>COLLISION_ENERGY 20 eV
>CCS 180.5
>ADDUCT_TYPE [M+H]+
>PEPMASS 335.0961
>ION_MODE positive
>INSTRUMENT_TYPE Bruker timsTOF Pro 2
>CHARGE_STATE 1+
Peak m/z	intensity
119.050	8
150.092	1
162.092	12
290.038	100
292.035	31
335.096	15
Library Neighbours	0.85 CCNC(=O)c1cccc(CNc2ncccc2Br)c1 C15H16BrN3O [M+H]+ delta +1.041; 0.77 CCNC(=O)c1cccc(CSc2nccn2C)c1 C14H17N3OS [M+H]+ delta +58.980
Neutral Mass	334.0884
Formula	C17H16ClFN2O2
Smiles	CCNC(=O)c1cccc(CNC(=O)c2cc(Cl)ccc2F)c1
